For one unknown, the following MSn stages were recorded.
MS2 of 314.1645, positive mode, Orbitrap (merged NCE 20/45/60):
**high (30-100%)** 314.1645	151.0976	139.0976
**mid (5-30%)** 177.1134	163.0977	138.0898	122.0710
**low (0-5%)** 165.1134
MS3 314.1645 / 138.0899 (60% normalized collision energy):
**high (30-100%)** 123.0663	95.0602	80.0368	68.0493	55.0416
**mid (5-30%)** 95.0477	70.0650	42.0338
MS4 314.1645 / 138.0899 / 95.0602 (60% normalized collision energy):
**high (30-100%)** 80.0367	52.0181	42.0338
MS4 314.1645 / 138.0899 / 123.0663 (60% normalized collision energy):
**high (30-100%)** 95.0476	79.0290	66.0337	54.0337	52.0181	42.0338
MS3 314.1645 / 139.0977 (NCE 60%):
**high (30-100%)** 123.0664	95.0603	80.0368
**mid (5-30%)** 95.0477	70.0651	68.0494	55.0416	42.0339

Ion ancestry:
C13H24N5O2S+, minus C7H14NO2S gives C6H10N4+, minus CH3N2 gives C5H7N2+
C13H24N5O2S+, minus C7H14NO2S gives C6H10N4+, minus CH3 gives C5H7N4+
C13H24N5O2S+, minus C7H13NO2S gives C6H11N4+
ADDUCT: [M+H]+
FORMULA: C13H23N5O2S
SMILES: CCCS(=O)(=O)N1CCN(c2cc(N(C)C)cnn2)CC1
